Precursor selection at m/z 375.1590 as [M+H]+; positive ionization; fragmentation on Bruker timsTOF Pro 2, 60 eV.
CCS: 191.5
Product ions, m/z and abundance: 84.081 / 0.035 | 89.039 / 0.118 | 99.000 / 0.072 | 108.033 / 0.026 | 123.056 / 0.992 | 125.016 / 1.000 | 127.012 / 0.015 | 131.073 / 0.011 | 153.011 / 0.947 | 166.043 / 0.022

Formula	C19H23ClN4O2
Smiles	CCc1cc(C(=O)N2CC(NC(=O)c3c(C)cccc3Cl)CC2C)[nH]n1
Name	2-chloro-N-[1-(3-ethyl-1H-pyrazole-5-carbonyl)-5-methylpyrrolidin-3-yl]-6-methylbenzamide
